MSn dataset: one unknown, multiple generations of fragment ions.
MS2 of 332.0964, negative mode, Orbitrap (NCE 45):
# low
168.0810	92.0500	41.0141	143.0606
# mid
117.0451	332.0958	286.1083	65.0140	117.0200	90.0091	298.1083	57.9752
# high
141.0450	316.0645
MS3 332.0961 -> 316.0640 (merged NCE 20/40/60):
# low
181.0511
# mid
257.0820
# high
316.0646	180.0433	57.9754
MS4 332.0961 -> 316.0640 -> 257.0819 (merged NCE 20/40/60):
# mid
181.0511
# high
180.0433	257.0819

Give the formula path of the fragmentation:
C18H14N5S- -(CH4)-> C17H10N5S- -(CHNS)-> C16H9N4-
1. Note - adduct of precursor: [M-H]-
2. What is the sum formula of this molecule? C18H15N5S
3. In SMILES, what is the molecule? CSc1nc(Nc2ccccc2)c2cnn(-c3ccccc3)c2n1
4. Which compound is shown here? 6-(methylsulfanyl)-N,1-diphenyl-1H-pyrazolo[3,4-d]pyrimidin-4-amine
